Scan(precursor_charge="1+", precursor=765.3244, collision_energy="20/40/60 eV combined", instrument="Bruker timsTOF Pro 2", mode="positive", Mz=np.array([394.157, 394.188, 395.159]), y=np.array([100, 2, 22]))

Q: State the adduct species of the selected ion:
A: [2M+Na]+
Q: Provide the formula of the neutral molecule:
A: C20H25N3O2S
